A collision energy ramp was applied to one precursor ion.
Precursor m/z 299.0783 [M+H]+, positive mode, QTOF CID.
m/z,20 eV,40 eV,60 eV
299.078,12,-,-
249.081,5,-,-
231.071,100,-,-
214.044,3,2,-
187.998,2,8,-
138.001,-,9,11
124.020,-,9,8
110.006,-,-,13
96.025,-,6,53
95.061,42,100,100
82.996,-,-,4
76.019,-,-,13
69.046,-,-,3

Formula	C12H12F2N4OS
Smiles	O=C(NCCc1ncc[nH]1)c1cccnc1SC(F)F
